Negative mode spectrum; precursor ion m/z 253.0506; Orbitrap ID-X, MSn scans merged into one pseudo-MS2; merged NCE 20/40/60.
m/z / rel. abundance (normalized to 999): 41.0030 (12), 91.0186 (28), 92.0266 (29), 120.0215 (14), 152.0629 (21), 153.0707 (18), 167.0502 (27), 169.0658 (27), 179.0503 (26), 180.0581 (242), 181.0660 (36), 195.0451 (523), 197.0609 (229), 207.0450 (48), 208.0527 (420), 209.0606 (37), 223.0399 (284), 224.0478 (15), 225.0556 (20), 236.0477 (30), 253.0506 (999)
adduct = [M-H]-
formula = C15H10O4
groups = phenol, benzene ring
name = 3,7-dihydroxyflavone
smiles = c12cc(O)ccc1c(=O)c(O)c(-c1ccccc1)o2
reported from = Zuccagnia punctata
